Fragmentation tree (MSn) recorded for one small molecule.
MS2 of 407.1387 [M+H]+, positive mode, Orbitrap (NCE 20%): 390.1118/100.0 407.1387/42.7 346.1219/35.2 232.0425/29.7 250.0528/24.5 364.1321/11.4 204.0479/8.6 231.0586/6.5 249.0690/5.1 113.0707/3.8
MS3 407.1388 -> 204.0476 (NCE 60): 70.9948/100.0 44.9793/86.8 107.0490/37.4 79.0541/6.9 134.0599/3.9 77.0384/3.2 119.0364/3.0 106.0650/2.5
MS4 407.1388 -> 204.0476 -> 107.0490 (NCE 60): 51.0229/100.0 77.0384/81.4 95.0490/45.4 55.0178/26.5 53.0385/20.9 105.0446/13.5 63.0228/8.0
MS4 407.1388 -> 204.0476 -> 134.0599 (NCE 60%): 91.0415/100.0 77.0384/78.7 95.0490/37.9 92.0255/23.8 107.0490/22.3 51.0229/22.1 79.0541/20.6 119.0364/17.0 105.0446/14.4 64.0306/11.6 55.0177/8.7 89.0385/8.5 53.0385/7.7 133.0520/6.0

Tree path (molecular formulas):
C18H23N4O5S+ -(C7H13N3O4)-> C11H10NOS+ -(C4H3NS)-> C7H7O+
1. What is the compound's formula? C18H22N4O5S
2. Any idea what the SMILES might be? COc1ccccc1-c1nc(CC(=O)NC(CCCNC(N)=O)C(=O)O)cs1
